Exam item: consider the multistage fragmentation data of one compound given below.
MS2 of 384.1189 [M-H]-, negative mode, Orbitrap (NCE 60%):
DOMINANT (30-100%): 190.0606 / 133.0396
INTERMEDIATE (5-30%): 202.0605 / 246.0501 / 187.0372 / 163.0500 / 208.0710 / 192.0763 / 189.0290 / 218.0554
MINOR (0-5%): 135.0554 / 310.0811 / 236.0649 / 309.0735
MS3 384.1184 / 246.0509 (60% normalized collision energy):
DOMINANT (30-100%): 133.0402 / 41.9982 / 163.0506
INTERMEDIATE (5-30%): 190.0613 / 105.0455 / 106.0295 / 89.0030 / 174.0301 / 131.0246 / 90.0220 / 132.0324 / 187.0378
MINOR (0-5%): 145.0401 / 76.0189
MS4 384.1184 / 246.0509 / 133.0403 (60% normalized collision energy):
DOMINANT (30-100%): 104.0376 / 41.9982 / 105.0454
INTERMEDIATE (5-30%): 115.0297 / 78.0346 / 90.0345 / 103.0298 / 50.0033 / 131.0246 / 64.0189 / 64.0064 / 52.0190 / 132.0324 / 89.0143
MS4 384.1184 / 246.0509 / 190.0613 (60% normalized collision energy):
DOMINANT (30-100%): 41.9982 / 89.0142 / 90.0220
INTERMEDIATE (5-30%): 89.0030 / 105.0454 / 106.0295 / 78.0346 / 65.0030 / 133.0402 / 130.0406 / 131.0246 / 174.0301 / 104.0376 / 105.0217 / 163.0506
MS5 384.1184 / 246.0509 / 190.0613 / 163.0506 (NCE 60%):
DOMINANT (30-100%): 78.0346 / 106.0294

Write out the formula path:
C19H18N3O6-, minus C8H10O2 gives C11H8N3O4-, minus C4H3NO3 gives C7H5N2O-
C19H18N3O6-, minus C8H10O2 gives C11H8N3O4-, minus C2O2 gives C9H8N3O2-, minus CHN gives C8H7N2O2-
1. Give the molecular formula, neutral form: C19H19N3O6
2. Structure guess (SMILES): COc1cccc(C2C3=C(COC3=O)Nc3c2c(=O)n(C)c(=O)n3C)c1OC
